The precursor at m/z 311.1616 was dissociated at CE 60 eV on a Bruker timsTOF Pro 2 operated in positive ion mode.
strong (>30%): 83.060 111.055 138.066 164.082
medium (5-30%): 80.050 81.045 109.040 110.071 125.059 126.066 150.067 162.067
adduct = [M+H]+
formula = C16H18N6O
precursor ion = C16H19N6O+
fragments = 164.082 C8H10N3O+; 162.067 C8H8N3O+; 150.067 C7H8N3O+; 138.066 C6H8N3O+; 111.055 C5H7N2O+; 109.040 C5H5N2O+; 83.060 C4H7N2+; 81.045 C4H5N2+
groups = nitrile, pyridine, piperidine
smiles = c1cc(NC2CCN(c3nccn(C)c3=O)CC2)ncc1C#N
name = 6-{[1-(4-methyl-3-oxo-3,4-dihydropyrazin-2-yl)piperidin-4-yl]amino}pyridine-3-carbonitrile
